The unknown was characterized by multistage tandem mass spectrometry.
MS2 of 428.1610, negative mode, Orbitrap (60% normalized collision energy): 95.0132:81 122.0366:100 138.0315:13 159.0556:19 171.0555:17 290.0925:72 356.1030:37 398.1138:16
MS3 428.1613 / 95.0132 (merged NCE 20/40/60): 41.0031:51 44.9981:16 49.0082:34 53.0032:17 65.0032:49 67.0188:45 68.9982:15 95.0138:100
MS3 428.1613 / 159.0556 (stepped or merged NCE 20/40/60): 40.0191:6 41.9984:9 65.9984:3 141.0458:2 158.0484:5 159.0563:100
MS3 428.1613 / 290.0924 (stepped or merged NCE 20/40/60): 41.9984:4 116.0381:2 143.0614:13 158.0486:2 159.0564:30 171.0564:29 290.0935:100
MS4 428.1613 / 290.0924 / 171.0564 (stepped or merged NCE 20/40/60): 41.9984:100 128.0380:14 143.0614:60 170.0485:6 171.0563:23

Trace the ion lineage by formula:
C25H22N3O4-, minus C16H15NO3 gives C9H7N2O-
C25H22N3O4-, minus C8H10O2 gives C17H12N3O2-
Adduct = [M-H]-
Formula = C25H23N3O4
Smiles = COc1cc(OC)cc(C(=O)Nc2ccc(-n3c(C)nc4ccccc4c3=O)cc2C)c1
